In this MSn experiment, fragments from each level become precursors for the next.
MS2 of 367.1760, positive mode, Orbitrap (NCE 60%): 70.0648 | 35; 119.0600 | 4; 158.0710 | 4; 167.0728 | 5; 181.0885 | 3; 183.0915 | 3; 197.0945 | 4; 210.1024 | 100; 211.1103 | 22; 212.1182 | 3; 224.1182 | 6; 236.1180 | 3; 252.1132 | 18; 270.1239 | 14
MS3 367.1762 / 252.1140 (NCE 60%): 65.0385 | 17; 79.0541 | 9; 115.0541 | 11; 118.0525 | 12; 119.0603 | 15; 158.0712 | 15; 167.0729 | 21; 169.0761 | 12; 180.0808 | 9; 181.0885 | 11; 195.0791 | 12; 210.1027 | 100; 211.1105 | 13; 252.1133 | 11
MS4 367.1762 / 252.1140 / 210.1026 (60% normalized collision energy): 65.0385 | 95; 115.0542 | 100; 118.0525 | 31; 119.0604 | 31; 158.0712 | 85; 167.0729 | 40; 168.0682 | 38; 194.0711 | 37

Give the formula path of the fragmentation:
C20H23N4O3+, minus C5H9NO2 gives C15H14N3O+, minus C2H2O gives C13H12N3+
Precursor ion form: [M+H]+
Based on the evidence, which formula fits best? C20H22N4O3
Structure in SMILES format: c1cccc2nn3c(C)c(CCC(=O)N4CCCC4C(=O)O)c(C)nc3c12
